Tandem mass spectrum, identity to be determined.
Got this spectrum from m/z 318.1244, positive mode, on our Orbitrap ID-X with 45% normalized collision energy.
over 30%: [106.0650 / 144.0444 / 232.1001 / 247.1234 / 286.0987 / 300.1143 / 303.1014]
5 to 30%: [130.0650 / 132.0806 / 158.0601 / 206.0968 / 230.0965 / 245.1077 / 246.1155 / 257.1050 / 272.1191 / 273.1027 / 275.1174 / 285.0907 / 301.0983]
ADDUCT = [M+H]+
FORMULA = C19H15N3O2
NAME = CP21R7
SMILES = Cn1cc(C2=C(c3cccc(N)c3)C(=O)NC2=O)c2ccccc21
